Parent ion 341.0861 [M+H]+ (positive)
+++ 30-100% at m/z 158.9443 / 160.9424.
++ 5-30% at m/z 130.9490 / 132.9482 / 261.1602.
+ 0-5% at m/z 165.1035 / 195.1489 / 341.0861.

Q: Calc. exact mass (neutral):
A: 340.0786
Q: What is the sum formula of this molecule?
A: C15H21BrN2O2
Q: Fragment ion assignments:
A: 261.1602 C15H21N2O2+; 195.1489 C11H19N2O+; 165.1035 C9H13N2O+; 158.9443 C5H4BrO+; 130.9490 C4H4Br+
Q: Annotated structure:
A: O=C(C1CCCC1)N1CCC(NCc2ccc(Br)o2)C1
Q: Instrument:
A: Bruker timsTOF Pro 2
Q: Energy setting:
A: 20 eV
Q: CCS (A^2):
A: 170.9
